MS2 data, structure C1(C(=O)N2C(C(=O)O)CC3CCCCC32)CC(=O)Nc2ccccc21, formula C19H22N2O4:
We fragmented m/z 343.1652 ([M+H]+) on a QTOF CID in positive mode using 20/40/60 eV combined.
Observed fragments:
75.0244   11% C6H3+
91.0635   5%
92.0272   4% C6H4O+
108.0561   12% C7H8O+
124.1123   54% C8H14N+
128.0501   35% C9H6N+
146.0625   62%
170.1183   53% C9H16NO2+
171.0252   100%
201.0773   6% C12H11NO2+
206.0364   6%
217.0667   3%
260.1077   6%
297.1600   22% C18H21N2O2+
325.1125   4%
325.1534   4% C19H21N2O3+
343.1658   46% C19H23N2O4+
